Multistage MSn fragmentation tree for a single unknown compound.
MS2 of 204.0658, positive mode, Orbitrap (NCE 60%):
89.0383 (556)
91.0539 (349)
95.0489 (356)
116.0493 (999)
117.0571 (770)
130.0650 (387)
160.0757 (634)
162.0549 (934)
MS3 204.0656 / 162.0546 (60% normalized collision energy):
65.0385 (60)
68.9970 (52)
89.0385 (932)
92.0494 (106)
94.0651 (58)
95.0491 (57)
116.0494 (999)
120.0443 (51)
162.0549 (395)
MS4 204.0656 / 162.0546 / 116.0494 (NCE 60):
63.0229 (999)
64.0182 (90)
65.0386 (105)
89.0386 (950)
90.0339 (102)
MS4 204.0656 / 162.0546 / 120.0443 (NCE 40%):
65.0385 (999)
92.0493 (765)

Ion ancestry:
C11H10NO3+, minus C2H2O gives C9H8NO2+, minus CH2O2 gives C8H6N+
C11H10NO3+, minus C2H2O gives C9H8NO2+, minus C2H2O gives C7H6NO+
Question: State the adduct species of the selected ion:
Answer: [M+H]+
Question: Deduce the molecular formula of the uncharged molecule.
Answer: C11H9NO3
Question: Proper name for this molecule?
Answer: 1-Methyl-4-oxo-1,4-dihydroquinoline-2-carboxylic acid
Question: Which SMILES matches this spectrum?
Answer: Cn1c(C(=O)O)cc(=O)c2ccccc21
